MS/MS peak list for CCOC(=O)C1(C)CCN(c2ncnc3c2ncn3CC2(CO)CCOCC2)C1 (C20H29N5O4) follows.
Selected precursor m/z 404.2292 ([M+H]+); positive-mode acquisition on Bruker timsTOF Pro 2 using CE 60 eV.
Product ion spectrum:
mass,Rel. Int. [%],Annotation
202.109,100,C10H12N5+
248.115,30,C11H14N5O2+
276.146,7,C13H18N5O2+
185.083,6,C10H9N4+
148.063,4,C6H6N5+
330.193,4,C17H24N5O2+
187.086,4,
136.063,4,C5H6N5+
160.065,3,
200.094,2,C10H10N5+
173.080,2,
119.036,2,C5H3N4+
